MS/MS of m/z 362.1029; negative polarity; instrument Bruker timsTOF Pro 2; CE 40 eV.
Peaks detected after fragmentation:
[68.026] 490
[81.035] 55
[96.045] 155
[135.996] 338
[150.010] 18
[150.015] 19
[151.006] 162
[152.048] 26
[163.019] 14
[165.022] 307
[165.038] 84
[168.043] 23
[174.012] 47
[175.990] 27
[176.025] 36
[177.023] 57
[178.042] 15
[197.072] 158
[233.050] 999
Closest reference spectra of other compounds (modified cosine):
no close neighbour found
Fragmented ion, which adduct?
[M+HCOO]-
Formula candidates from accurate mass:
C15H16ClN5O (+1.1 ppm), C12H17ClFN5O2 (-2.5 ppm), C15H21ClFNOS (+9.6 ppm); 56 CHNOPSFCl formulas within 10 ppm
What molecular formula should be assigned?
C15H16ClN5O
Number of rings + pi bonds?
10
Structural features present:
alcohol; aniline nitrogen; nitrile; benzene ring; piperidine; aryl chloride
Canonical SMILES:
C1CCN(c2ccc(C#N)c(Cl)c2)CC1(O)Cn1ccnn1
Putative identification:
2-chloro-4-{3-hydroxy-3-[(1H-1,2,3-triazol-1-yl)methyl]piperidin-1-yl}benzonitrile
